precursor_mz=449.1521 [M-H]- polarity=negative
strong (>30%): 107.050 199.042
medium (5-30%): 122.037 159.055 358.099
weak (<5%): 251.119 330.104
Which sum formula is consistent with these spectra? C25H26N2O4S
Product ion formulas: 199.042 C9H11O3S-, 159.055 C9H7N2O-, 107.050 C7H7O-
Fragment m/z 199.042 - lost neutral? C16H14N2O
Top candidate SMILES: C1Cc2cc(NS(=O)(=O)c3cc(C)ccc3OCC)ccc2N(Cc2ccccc2)C1=O
Instrument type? Orbitrap ID-X
Energy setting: NCE 60%
